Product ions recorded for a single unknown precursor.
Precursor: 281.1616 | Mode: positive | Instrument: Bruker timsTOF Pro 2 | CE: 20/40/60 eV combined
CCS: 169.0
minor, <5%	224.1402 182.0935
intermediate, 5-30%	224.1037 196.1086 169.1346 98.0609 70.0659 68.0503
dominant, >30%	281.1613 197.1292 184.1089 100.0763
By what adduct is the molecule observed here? [M+H]+
Formula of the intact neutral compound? C13H20N4O3
Name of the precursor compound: 2-(cyclopropylamino)-1-[(2R,4S)-4-methoxy-2-(3-methyl-1,2,4-oxadiazol-5-yl)pyrrolidin-1-yl]ethan-1-one
Report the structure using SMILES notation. COC1CC(c2nc(C)no2)N(C(=O)CNC2CC2)C1
